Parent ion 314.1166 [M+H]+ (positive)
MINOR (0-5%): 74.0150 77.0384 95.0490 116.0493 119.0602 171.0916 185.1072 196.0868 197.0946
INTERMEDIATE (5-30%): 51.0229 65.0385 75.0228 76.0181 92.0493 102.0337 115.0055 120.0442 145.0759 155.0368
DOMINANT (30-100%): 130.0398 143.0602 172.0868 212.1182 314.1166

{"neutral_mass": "313.1094", "formula": "C16H16ClN5", "fragments": "212.1182 C13H14N3+; 172.0868 C10H10N3+; 143.0602 C9H7N2+", "smiles": "Cc1nc2ccccc2nc1N1CC(Cn2cc(Cl)cn2)C1", "instrument": "Orbitrap ID-X, MSn scans merged into one pseudo-MS2", "collision_energy": "stepped or merged NCE 20/40/45/60"}
